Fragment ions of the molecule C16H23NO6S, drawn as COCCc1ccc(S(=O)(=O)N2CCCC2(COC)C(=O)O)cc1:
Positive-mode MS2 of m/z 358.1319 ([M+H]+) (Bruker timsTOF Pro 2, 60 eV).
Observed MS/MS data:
(67.0416,10) = C4H5N+
(77.0389,85) = C6H5+
(79.0536,17) = C6H7+
(80.0500,24) = C5H6N+
(82.0650,42) = C5H8N+
(85.0644,7) = C5H9O+
(91.0555,28) = C7H7+
(98.0617,10) = C5H8NO+
(103.0545,100) = C8H7+
(105.0705,14) = C8H9+
(114.0930,28) = C6H12NO+
(135.0798,14) = C9H11O+
Ion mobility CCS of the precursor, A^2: 174.7
